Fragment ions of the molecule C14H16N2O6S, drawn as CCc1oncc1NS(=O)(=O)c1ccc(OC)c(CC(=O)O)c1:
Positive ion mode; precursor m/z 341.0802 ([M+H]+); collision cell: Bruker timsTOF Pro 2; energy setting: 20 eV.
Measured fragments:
137.0606:10 149.0241:3 165.0554:21 181.0499:15 193.0615:10 194.0807:4 213.0221:4 229.0173:100 295.0745:12
CCS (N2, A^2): 169.1
